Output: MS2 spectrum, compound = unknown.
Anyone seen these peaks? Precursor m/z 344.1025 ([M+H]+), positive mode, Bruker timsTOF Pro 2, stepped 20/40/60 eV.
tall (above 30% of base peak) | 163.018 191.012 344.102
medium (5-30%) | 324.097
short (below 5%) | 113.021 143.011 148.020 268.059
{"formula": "C15H13F4N3O2", "smiles": "Cc1noc(C2CCN(C(=O)c3c(F)cccc3C(F)(F)F)C2)n1"}
